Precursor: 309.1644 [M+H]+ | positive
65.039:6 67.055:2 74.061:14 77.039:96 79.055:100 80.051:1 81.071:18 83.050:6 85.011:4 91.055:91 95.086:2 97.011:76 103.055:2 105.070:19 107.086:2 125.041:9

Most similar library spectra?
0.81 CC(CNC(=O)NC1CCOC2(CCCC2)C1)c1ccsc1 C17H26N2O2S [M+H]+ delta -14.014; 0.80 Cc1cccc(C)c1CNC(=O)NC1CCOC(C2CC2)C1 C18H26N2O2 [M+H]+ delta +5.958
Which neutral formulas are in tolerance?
C16H24N2O2S (+4.1 ppm), C14H26FO4P (+6.0 ppm), C13H20N6O3 (-8.3 ppm), C18H25ClO2 (+9.1 ppm), C17H25O3P (+9.7 ppm); 28 CHNOPSFCl formulas within 10 ppm
Formula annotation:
C16H24N2O2S
Identify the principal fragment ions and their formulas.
105.070 C8H9+, 97.011 C5H5S+, 91.055 C7H7+, 79.055 C6H7+, 77.039 C6H5+
Structural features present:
urea, thiophene
Annotated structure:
C1C(NC(=O)NCC(C)c2ccsc2)CCOC1C1CC1
Which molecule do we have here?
1-(2-cyclopropyloxan-4-yl)-3-[2-(thiophen-3-yl)propyl]urea
Instrument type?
Bruker timsTOF Pro 2
Energy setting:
60 eV
Collision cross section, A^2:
171.2
